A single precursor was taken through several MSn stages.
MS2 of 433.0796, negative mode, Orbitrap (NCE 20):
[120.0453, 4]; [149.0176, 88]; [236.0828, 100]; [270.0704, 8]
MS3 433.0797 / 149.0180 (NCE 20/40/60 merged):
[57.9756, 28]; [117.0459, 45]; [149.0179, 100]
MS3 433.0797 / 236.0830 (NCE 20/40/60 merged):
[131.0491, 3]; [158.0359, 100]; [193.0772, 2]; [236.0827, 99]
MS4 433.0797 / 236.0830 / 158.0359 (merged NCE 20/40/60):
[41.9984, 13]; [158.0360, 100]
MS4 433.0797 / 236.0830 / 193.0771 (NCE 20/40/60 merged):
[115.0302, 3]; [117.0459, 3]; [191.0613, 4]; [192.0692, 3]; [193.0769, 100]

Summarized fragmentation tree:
C22H17N4O2S2-, minus C15H12N2O2S gives C7H5N2S-
1. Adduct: [M-H]-
2. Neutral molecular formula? C22H18N4O2S2
3. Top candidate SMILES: O=C(NC(=S)Nc1ccccc1NC(=S)NC(=O)c1ccccc1)c1ccccc1
